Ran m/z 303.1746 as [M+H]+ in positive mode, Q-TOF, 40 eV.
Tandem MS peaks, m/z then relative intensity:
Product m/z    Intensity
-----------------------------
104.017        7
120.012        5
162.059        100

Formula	C14H26N2O3S
Groups	amide; sulfone; tertiary amine
Smiles	C1CCCC(N(C)C(=O)CN2CCS(=O)(=O)CC2C)C1
